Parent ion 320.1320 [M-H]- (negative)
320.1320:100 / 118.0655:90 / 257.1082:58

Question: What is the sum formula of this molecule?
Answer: C15H17F2N5O
Question: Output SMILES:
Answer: c1cc(Cc2nn[nH]n2)cc(NC(=O)C2CCCC(F)(F)C2)c1
Question: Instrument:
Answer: Orbitrap ID-X
Question: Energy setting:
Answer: 30% (normalized)
